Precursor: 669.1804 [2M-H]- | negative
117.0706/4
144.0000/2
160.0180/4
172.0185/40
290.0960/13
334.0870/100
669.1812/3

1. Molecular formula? C15H17N3O4S
2. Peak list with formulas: 334.0870 C15H16N3O4S-, 172.0185 C5H6N3O2S-, 160.0180 C4H6N3O2S-, 117.0706 C9H9-
3. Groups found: carboxylic acid; sulfonamide; benzene ring; pyrrolidine; pyrazole
4. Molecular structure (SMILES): Cc1[nH]ncc1S(=O)(=O)N1CC(C(=O)O)C(c2ccccc2)C1
5. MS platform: Bruker timsTOF Pro 2
6. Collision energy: stepped 20/40/60 eV
7. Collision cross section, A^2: 252.6
